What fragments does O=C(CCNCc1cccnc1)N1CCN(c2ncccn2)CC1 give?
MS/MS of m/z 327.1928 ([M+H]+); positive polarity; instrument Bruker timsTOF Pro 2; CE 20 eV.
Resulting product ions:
dominant (above 30% of base peak):
121.076,207.124,327.193
intermediate (5-30%):
94.065,165.114,219.124,234.135
minor (below 5%):
92.050
